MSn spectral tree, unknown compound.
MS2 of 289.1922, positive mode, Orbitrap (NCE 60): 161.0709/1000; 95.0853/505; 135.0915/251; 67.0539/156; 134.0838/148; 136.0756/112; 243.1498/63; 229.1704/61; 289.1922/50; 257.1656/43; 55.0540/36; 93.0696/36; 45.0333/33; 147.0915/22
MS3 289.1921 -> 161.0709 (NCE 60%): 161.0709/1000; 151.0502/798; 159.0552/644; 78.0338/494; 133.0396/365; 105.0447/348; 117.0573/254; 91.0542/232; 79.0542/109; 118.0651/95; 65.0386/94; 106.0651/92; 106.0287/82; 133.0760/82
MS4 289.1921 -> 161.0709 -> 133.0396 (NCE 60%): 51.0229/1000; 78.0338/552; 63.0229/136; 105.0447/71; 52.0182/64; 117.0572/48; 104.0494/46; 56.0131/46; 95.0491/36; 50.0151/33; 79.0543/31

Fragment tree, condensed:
C17H25N2O2+ -(C8H16O)-> C9H9N2O+ -(C2H4)-> C7H5N2O+
Adduct	[M+H]+
Formula	C17H24N2O2
Smiles	COCC1(C(=O)Nc2cnc3c(c2)CCC3)CCCCC1
